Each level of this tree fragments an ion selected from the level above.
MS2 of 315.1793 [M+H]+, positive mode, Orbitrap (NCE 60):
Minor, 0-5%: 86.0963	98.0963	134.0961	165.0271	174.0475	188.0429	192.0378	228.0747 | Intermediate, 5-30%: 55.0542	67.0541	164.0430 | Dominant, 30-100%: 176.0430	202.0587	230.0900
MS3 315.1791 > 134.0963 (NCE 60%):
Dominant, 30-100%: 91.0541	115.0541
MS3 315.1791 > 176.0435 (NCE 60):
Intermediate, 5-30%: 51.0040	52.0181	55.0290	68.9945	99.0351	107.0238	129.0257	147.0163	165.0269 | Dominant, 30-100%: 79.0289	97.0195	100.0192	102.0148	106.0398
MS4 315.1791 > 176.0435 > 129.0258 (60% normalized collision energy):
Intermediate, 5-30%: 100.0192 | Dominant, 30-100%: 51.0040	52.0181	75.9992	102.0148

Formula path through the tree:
C15H22F3N4+ -(C6H10F3N3)-> C9H12N+
C15H22F3N4+ -(C9H17N)-> C6H5F3N3+ -(CH2FN)-> C5H3F2N2+
Formula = C15H21F3N4
Smiles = FC(F)(F)c1ccnc(N2CCC(N3CCCCC3)CC2)n1
